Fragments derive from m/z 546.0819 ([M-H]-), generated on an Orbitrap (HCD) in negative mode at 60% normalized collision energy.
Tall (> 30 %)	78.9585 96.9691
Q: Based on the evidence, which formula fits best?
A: C23H20F2N5O5PS
Q: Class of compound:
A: Benzenoids > Benzene and substituted derivatives > Phenylpropanes
Q: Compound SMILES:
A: CC(c1nc(-c2ccc(C#N)cc2)cs1)C(Cn1cncn1)(OCOP(=O)(O)O)c1ccc(F)cc1F
Q: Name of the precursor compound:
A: Fosravuconazole
